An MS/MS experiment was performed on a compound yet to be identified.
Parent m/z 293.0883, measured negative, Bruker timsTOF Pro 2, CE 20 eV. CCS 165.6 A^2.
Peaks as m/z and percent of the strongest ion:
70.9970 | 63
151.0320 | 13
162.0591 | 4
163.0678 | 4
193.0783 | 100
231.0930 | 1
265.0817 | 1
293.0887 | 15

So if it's [M-H]-, the molecule itself is 293.0883 + 1.0073 = 294.0956 Da.
Elemental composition C13H15FN4OS (+1.8 ppm, RDBE 8), picked from 38 formulas within 10 ppm.
Formulas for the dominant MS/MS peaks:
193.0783 C10H10FN2O-, loss of C3H4N2S
163.0678 C9H8FN2-, loss of C4H6N2OS
162.0591 C9H7FN2-, loss of C4H7N2OS
151.0320 C7H4FN2O-, loss of C6H10N2S
Cleaved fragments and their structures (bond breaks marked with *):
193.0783 *C(=O)Nc1ccc(F)cc1NC(C)C
151.0320 *Nc1cc(F)ccc1NC(*)=O
Structure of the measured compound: N-{4-fluoro-2-[(propan-2-yl)amino]phenyl}-4-methyl-1,2,3-thiadiazole-5-carboxamide, C13H15FN4OS, Cc1nnsc1C(=O)Nc1ccc(F)cc1NC(C)C.
